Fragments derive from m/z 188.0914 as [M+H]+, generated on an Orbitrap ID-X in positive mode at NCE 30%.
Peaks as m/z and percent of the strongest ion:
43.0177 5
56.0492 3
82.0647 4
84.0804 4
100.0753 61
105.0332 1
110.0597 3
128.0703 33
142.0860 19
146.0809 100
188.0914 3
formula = C8H13NO4
smiles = C1CCN(C(C)=O)CC1(O)C(=O)O
